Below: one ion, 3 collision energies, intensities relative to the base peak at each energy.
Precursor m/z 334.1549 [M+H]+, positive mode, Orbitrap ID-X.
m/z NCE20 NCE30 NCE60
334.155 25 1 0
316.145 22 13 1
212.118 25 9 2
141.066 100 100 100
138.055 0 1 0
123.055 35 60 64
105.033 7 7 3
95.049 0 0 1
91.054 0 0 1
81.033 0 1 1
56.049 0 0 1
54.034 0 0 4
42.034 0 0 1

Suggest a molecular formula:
C20H19N3O2
Please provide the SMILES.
Cc1ccc(NC(=O)c2cc(C)n(C)n2)c(C(=O)c2ccccc2)c1
